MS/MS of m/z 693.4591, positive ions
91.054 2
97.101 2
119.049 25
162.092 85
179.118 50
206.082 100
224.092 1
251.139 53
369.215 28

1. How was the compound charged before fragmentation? [2M+H]+
2. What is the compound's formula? C20H30N2O3
3. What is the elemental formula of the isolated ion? C40H61N4O6+
4. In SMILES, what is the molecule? CC(OC1CCCCCC1)C(=O)NCc1cccc(C(=O)N(C)C)c1
5. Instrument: Bruker timsTOF Pro 2
6. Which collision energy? 60 eV
7. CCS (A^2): 271.1
